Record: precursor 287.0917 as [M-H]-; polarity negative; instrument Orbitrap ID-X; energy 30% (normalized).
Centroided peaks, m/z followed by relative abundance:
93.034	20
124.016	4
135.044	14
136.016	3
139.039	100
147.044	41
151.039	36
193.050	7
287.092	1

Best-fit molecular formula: C16H16O5. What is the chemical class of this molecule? Phenylpropanoids and polyketides > Linear 1,3-diarylpropanoids. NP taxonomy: Shikimates and Phenylpropanoids / Flavonoids. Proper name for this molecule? Loureirin D. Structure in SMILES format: Oc1cc(O)c(CCC(=O)c2ccc(O)cc2)c(OC)c1. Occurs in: Dracaena cochinchinensis.
